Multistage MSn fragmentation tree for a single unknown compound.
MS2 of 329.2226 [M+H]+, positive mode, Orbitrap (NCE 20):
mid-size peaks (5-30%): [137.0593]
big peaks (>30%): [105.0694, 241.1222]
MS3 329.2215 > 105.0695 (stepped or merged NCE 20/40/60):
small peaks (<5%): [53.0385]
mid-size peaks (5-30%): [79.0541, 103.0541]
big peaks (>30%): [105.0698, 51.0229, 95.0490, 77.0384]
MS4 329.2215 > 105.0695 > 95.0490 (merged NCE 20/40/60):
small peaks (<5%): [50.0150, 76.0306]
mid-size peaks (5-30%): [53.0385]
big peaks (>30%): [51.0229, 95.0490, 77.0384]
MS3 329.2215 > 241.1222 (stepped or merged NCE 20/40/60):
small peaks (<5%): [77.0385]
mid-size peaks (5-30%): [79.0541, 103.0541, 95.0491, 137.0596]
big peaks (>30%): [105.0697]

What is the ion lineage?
C20H29N2O2+ -(C12H20N2O2)-> C8H9+
C20H29N2O2+ -(C4H12N2)-> C16H17O2+
formula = C20H28N2O2
name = N-[2-(dimethylamino)ethyl]-N-[3-methoxy-4-(2-phenylethoxy)benzyl]amine
smiles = COc1cc(CNCCN(C)C)ccc1OCCc1ccccc1
